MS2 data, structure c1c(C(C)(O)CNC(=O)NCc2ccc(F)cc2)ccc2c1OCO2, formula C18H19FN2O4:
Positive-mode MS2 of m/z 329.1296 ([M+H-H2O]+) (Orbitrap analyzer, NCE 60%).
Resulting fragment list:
mz: 56.0492 79.0539 103.0539 107.0487 109.0444 120.0804 131.0488 133.0520 148.0754 161.0595 163.0626 178.0863
rel. int.: 27 4 100 4 69 46 94 5 31 6 14 50
assignment: [C3H6N+] [C6H7+] [C8H7+] [C7H7O+] [C7H6F+] [C8H10N+] [C9H7O+] [C8H7NO+] [C9H10NO+] [C10H9O2+] [C9H9NO2+] [C10H12NO2+]
